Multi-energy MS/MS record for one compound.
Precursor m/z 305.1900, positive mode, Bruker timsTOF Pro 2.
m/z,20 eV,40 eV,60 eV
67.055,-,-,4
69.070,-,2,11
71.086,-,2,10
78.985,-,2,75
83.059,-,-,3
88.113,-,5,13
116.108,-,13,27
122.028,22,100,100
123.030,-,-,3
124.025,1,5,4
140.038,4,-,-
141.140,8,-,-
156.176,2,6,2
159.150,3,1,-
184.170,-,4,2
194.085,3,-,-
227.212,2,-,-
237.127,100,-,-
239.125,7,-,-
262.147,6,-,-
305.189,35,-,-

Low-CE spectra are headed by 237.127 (C9H21N2O3S+); high-CE spectra are headed by 122.028 (C3H8NO2S+).
1. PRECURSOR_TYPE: [M+H]+
2. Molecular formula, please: C14H28N2O3S
3. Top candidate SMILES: CC(C)CCN(C(=O)CN(C)S(C)(=O)=O)C1CCCC1
4. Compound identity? N-cyclopentyl-N-(3-methylbutyl)-2-(N-methylmethanesulfonamido)acetamide
